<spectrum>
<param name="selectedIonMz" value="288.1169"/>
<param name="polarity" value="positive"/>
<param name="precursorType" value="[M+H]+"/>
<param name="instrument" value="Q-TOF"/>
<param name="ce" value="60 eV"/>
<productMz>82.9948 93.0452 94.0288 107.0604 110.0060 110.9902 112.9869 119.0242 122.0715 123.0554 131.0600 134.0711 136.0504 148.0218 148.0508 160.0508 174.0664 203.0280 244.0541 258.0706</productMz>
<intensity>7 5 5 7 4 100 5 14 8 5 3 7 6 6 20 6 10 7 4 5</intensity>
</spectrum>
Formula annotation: C15H17N3OS. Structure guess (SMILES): O=C(Nc1ccc(N2CCCCC2)nc1)c1cccs1.
